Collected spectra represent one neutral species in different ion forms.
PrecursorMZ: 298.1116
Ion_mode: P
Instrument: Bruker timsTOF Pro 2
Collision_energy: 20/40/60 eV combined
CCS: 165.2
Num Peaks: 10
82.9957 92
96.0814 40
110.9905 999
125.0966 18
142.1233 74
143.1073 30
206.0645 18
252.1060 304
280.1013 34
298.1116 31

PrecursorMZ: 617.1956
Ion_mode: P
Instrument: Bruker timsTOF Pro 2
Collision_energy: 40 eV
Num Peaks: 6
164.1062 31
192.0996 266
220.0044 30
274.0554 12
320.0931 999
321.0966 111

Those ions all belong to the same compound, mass 297.1043 from 298.1116 as [M+H]+, 297.1032 from 617.1956 as [2M+Na]+.
Molecular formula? C14H19NO4S
For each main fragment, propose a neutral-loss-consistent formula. from the [2M+Na]+ precursor, 320.0931 C14H19NNaO4S+; 220.0044 C8H7NNaO3S+; 192.0996 C9H15NNaO2+
Enter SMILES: CCOC1CC(NC(=O)c2ccsc2)(C(=O)O)C1(C)C
What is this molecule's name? 3-ethoxy-2,2-dimethyl-1-(thiophene-3-amido)cyclobutane-1-carboxylic acid
